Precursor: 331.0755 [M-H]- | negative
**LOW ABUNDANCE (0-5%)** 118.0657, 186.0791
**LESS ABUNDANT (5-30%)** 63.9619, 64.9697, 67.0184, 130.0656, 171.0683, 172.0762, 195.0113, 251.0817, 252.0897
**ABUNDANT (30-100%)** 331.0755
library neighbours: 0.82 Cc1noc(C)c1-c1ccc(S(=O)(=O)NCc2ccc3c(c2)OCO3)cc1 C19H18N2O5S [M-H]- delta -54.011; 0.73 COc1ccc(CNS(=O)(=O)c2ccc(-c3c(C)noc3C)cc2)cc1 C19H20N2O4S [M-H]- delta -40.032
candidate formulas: C14H18F2N2OS2 (-0.3 ppm), C19H13ClN4 (-0.3 ppm), C14H18FO6P (+0.8 ppm), C16H16N2O4S (-0.9 ppm), C9H10F6N6O (+2.3 ppm); 46 CHNOPSFCl formulas within 5 ppm
formula: C16H16N2O4S
fragments: 172.0762 C11H10NO-, 130.0656 C9H8N-, 67.0184 C4H3O-, 64.9697 HO2S-, 63.9619 O2S-
smiles: c1(C)onc(C)c1-c1ccc(S(=O)(=O)NCc2ccco2)cc1
name: 4-(3,5-DIMETHYL-1,2-OXAZOL-4-YL)-N-[(FURAN-2-YL)METHYL]BENZENE-1-SULFONAMIDE
instrument: Orbitrap ID-X
collision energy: NCE 20/45/60 merged
